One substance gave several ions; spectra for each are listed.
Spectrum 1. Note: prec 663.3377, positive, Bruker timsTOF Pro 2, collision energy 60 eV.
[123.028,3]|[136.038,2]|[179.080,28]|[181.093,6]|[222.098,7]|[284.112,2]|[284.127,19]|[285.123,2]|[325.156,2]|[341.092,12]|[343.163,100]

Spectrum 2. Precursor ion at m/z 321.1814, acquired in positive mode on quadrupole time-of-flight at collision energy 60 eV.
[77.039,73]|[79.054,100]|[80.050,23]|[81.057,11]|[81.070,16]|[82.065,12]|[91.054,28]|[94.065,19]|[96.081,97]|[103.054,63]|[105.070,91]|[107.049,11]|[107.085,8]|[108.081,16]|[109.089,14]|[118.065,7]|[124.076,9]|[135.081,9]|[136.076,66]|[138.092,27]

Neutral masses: 320.1742 from 663.3377 as [2M+Na]+, 320.1741 from 321.1814 as [M+H]+.
Question: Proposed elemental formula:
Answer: C17H24N2O4
Question: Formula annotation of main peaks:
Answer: from the [M+H]+ precursor, 136.076 C8H10NO+; 105.070 C8H9+; 96.081 C6H10N+; 79.054 C6H7+; 77.039 C6H5+
Question: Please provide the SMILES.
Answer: CCc1ccc(OCC(=O)N2CCCC(O)(CC(N)=O)C2)cc1
